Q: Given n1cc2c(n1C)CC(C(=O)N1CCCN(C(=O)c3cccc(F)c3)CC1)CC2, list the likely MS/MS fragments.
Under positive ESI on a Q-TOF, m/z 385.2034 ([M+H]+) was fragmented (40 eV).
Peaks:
385.2038,"10" C21H26FN4O2+
223.1248,"39" C12H16FN2O+
180.0827,"35" C10H11FNO+
163.0873,"27"
152.0515,"2" C8H7FNO+
135.0922,"100" C8H11N2+
133.0767,"3"
123.0247,"29" C7H4FO+
99.0923,"2" C5H11N2+
95.0298,"3" C6H4F+
94.0657,"4"
